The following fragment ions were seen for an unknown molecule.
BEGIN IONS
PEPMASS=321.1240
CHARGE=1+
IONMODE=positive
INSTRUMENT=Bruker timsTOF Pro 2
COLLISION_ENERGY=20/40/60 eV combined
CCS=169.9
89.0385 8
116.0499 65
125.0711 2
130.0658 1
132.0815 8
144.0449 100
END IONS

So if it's [M+H]+, the molecule itself is 321.1240 - 1.0073 = 320.1167 Da.
formula_candidates=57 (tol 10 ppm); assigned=C19H16N2O3; error=+2.0 ppm; rdbe=13
Top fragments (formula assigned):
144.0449 C9H6NO+, loss of C10H11NO2
132.0815 C9H10N+, loss of C10H7NO3
116.0499 C8H6N+, loss of C11H11NO3
89.0385 C7H5+, loss of C12H12N2O3
Matched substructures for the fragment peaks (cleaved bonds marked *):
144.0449 *C(=O)c1cccc2cc[nH]c12
132.0815 *C1Cc2ccccc2CN1*
116.0499 *c1cccc2cc[nH]c12
What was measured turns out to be O=C(O)C1Cc2ccccc2CN1C(=O)c1cccc2cc[nH]c12, i.e. C19H16N2O3.
